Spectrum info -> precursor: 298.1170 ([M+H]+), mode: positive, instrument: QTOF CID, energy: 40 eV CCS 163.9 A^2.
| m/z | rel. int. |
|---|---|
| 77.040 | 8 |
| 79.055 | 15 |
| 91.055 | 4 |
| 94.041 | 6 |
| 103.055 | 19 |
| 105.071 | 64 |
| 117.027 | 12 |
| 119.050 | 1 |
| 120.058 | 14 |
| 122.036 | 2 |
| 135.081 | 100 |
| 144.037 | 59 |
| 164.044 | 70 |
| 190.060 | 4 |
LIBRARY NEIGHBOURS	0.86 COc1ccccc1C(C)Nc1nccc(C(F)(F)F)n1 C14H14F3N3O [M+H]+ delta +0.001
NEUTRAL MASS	297.1089
CANDIDATE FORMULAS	C14H14F3N3O (+2.8 ppm), C13H25Cl2NS (+4.2 ppm), C14H17F2N3S (-4.7 ppm); 33 CHNOPSFCl formulas within 10 ppm
FORMULA	C14H14F3N3O
SMILES	COc1cccc(C(C)Nc2nccc(C(F)(F)F)n2)c1
